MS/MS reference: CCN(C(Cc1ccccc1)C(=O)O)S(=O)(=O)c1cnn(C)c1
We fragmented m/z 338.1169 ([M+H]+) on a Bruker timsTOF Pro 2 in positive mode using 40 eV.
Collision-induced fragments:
**LARGE [above 30% of base peak]** 145.0070 [C4H5N2O2S+]	148.1125 [C10H14N+]
**MEDIUM [5-30%]** 120.0813 [C8H10N+]	119.0733 [C8H9N+]	103.0546 [C8H7+]	82.0533 [C4H6N2+]	97.0402	102.0552 [C4H8NO2+]	105.0705 [C8H9+]	91.0546 [C7H7+]	190.0654	83.0608 [C4H7N2+]	81.0454 [C4H5N2+]	146.0966 [C10H12N+]	118.0662 [C8H8N+]
**SMALL [below 5%]** 107.0489
